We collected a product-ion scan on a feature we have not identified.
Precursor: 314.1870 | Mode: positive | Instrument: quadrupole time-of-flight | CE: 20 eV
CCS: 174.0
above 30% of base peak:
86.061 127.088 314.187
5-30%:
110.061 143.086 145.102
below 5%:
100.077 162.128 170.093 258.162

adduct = [M+H]+
formula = C18H23N3O2
smiles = CCc1onc(C)c1NC(=O)NCC1(C)Cc2ccccc2C1
